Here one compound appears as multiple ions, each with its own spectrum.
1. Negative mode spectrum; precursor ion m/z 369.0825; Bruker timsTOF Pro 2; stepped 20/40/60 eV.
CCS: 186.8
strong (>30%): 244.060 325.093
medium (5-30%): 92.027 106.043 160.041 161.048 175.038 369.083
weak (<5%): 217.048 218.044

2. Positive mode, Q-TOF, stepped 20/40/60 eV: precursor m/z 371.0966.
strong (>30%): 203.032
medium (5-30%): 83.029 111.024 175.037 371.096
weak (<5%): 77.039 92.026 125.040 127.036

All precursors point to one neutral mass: 370.0898 from 369.0825 as [M-H]-, 370.0893 from 371.0966 as [M+H]+.
- Top-ranked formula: C15H13F3N4O4
- Formula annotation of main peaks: from the [M-H]- precursor, 325.093 C14H12F3N4O2-; 244.060 C11H9F3NO2-; 218.044 C9H7F3NO2-; 175.038 C8H6F3O-; 160.041 C9H6NO2-
- Structure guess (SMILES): O=C(O)C1Cn2cnnc2CN1C(=O)c1ccc(OCC(F)(F)F)cc1
